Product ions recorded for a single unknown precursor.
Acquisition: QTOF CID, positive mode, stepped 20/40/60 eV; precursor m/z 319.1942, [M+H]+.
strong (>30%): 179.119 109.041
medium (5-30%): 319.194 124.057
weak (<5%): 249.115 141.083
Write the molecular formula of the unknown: C17H23FN4O. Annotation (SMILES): CCC(CC)n1ncc(C(=O)NC(C)c2ncccc2F)c1C.
